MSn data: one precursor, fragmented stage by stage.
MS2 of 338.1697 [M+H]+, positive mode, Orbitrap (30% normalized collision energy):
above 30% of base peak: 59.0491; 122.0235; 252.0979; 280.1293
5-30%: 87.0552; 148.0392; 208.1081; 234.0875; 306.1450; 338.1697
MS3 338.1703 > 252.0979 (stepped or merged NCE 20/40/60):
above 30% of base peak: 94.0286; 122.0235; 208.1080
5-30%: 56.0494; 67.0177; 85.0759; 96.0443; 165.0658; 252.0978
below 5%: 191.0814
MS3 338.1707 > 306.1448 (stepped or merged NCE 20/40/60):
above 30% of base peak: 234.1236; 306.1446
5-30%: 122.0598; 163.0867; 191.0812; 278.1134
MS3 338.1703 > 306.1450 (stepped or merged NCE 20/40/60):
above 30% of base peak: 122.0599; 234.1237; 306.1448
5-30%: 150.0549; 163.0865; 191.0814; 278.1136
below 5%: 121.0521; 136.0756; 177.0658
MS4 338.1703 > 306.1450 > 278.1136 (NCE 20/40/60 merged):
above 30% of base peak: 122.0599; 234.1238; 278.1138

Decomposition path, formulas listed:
C16H24N3O5+ -(C5H10O)-> C11H14N3O4+
C16H24N3O5+ -(CH4O)-> C15H20N3O4+ -(C2H4)-> C13H16N3O4+
1. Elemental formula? C16H23N3O5
2. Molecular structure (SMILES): c1(OCCOC)cc(C(=O)N2CCN(C(=O)OCC)CC2)ccn1
